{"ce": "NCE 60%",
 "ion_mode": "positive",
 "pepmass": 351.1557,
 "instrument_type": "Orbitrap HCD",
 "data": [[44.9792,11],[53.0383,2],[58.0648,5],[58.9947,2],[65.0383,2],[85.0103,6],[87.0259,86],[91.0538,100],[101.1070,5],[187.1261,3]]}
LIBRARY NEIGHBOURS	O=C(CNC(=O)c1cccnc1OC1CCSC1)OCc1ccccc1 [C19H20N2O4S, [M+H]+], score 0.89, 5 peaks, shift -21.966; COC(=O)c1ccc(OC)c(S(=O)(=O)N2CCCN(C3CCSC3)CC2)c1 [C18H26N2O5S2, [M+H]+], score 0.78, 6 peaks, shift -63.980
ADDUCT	[M+H]+
CANDIDATE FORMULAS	C17H28ClFO2S (+0.5 ppm), C18H26N2OS2 (-0.7 ppm), C15H27O7P (-2.9 ppm); 38 CHNOPSFCl formulas within 5 ppm
FORMULA	C18H26N2OS2
FRAGMENTS	101.1070 C5H13N2+; 91.0538 C7H7+; 87.0259 C4H7S+; 85.0103 C4H5S+; 44.9792 CHS+
DIAGNOSTIC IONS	91.0538 = benzyl/tropylium
RDBE	7
SMILES	O=C(CSCc1ccccc1)N1CCCN(C2CCSC2)CC1
